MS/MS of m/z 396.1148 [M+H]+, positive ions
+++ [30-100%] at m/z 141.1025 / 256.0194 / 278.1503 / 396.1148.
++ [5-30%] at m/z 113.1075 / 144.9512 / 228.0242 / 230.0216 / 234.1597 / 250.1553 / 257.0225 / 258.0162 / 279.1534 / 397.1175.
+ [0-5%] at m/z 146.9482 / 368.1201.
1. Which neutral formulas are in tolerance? C9H24ClFN7O3PS (+0.9 ppm), C18H22ClN3O3S (+1.2 ppm), C18H16F3N3O4 (-4.5 ppm), C11H18F5N5O3S (+6.3 ppm), C15H18ClN7O4 (-8.5 ppm); 165 CHNOPSFCl formulas within 10 ppm
2. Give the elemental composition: C18H22ClN3O3S
3. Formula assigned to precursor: C18H23ClN3O3S+
4. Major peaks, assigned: 278.1503 C14H20N3O3+; 256.0194 C11H11ClNO2S+; 250.1553 C13H20N3O2+; 234.1597 C13H20N3O+; 228.0242 C10H11ClNOS+; 144.9512 C5H2ClOS+; 141.1025 C7H13N2O+; 113.1075 C6H13N2+
5. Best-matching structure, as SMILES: O=C(c1ccc(Cl)s1)N1CCC(C(=O)N2CCN(C3CC3)C(=O)C2)CC1
6. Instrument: Bruker timsTOF Pro 2
7. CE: 20 eV
8. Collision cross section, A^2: 192.3
